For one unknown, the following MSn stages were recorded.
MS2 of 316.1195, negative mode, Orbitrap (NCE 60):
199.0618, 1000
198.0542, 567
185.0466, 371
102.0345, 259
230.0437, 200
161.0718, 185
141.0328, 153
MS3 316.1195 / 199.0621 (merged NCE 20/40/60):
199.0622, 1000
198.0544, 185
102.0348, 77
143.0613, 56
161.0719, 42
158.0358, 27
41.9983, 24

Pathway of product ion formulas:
C18H14N5O-, minus C8H7N gives C10H7N4O-
Question: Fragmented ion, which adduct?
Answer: [M-H]-
Question: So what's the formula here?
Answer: C18H15N5O
Question: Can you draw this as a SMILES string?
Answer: O=C1NNc2nc(CN3Cc4ccccc4C3)nc3cccc1c23
